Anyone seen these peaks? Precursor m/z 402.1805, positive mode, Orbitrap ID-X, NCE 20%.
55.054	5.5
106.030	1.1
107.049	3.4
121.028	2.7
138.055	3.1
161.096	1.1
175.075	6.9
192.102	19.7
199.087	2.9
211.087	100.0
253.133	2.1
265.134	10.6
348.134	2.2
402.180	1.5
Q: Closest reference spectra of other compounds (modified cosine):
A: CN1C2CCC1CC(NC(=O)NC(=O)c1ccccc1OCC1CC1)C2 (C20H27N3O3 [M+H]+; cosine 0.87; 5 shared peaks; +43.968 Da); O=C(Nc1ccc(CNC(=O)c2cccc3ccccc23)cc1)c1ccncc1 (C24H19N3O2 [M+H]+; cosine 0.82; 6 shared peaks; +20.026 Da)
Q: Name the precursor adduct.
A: [M+H]+
Q: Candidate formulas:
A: C24H23N3O3 (-1.8 ppm), C19H26F3N3OS (-4.1 ppm), C15H32ClN3O5S (-4.7 ppm); 54 CHNOPSFCl formulas within 5 ppm
Q: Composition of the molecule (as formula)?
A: C24H23N3O3
Q: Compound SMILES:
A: O=C(Nc1ccc(CNC(=O)c2ccccc2OCC2CC2)cc1)c1ccncc1
